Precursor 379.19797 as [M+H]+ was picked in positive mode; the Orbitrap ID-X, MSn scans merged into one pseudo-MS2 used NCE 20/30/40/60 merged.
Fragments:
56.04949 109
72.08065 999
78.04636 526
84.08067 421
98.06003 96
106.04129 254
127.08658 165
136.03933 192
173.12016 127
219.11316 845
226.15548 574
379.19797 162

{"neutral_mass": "378.1903", "precursor_ion": "C18H27N4O5+", "fragments": "226.15548 C11H20N3O2+; 219.11316 C12H15N2O2+; 72.08065 C4H10N+", "formula": "C18H26N4O5", "rdbe": "8", "class": "Organic acids and derivatives > Carboxylic acids and derivatives > Amino acids, peptides, and analogues", "groups": "amide, primary amine, nitro, carbamate, benzene ring, pyrrolidine", "smiles": "NC(CCCCNC(=O)OCc1ccc([N+](=O)[O-])cc1)C(=O)N1CCCC1"}
